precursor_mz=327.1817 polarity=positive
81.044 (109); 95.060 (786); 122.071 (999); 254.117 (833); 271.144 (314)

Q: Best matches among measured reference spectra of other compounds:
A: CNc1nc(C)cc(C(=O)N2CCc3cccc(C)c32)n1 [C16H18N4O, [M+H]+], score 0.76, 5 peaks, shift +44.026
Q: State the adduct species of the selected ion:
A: [M+H]+
Q: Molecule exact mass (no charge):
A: 326.1743
Q: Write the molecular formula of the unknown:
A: C18H22N4O2
Q: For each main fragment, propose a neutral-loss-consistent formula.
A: 122.071 C6H8N3+, 95.060 C5H7N2+
Q: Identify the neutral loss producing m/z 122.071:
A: C12H15NO2
Q: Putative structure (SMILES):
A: CNc1nc(C)cc(C(=O)N2CCCCc3c(OC)cccc32)n1
Q: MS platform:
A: Orbitrap ID-X
Q: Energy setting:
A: NCE 45
